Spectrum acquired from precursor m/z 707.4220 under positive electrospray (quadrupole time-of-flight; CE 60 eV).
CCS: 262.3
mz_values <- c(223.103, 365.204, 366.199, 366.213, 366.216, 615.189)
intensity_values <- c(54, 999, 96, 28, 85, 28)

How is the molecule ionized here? [2M+Na]+. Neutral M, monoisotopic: 342.2168. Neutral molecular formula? C18H26N6O. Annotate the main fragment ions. 365.204 C18H26N6NaO+.
